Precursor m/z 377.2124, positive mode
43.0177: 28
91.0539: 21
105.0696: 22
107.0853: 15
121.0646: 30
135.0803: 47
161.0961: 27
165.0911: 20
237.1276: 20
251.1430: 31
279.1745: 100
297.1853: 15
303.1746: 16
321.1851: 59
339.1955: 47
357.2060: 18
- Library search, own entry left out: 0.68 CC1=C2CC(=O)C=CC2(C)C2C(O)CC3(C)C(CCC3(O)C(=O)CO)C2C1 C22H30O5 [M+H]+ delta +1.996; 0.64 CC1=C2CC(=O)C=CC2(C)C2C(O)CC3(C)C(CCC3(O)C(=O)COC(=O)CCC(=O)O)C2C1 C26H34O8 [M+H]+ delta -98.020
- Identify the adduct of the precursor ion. [M+H]+
- Exact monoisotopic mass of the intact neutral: 376.2050
- Molecular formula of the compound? C22H29FO4
- Rings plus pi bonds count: 8
- Any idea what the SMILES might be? CC(=O)C1(O)CCC2C3CC(C)C4=CC(=O)C=CC4(C)C3(F)C(O)CC21C
- Best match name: fluorometholone
- Which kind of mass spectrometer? Orbitrap ID-X
- CE: NCE 15/20/60 merged
